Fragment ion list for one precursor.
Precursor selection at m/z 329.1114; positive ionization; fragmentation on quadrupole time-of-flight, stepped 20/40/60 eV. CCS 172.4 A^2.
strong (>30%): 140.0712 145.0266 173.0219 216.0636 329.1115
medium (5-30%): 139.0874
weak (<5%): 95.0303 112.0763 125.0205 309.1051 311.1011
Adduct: [M+H]+
Formula: C15H15F3N2O3
Name: 3-(difluoromethyl)-N-[2-(2,6-dioxopiperidin-1-yl)ethyl]-2-fluorobenzamide
Smiles: O=C(NCCN1C(=O)CCCC1=O)c1cccc(C(F)F)c1F
